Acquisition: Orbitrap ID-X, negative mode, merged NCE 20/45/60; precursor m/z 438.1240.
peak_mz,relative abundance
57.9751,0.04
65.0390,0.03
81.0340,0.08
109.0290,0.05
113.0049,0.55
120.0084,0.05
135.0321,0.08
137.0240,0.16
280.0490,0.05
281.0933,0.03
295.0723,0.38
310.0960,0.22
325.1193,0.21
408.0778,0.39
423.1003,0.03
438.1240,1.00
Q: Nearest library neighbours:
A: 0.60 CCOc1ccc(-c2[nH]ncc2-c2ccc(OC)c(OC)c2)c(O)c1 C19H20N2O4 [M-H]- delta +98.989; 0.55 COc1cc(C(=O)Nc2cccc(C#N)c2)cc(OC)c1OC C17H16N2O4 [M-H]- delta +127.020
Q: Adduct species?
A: [M-H]-
Q: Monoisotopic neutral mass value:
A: 439.1314
Q: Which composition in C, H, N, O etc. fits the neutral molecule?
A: C21H21N5O4S
Q: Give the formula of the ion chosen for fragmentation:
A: C21H20N5O4S-
Q: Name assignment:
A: 3,4,5-trimethoxy-N-[2-methyl-4-(3-methyl[1,2,4]triazolo[3,4-b][1,3,4]thiadiazol-6-yl)phenyl]benzamide
Q: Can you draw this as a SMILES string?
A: COc1cc(C(=O)Nc2ccc(-c3nn4c(C)nnc4s3)cc2C)cc(OC)c1OC
